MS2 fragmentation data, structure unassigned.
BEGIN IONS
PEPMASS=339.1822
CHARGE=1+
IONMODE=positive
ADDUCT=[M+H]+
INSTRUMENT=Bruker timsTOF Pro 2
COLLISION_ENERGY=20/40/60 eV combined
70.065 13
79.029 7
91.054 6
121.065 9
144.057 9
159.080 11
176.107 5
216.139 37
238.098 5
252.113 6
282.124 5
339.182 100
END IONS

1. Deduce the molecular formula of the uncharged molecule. C19H22N4O2
2. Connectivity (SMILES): n1ccncc1C(=O)NC1CCN(C2CC2)C1c1cccc(OC)c1
